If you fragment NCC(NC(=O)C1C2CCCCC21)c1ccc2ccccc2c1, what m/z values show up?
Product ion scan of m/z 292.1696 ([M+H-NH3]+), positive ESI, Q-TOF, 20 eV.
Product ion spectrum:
79.0546[8] <C6H7+>|95.0863[19] <C7H11+>|123.0813[100] <C8H11O+>|170.0974[10] <C12H12N+>|292.1698[97] <C20H22NO+>
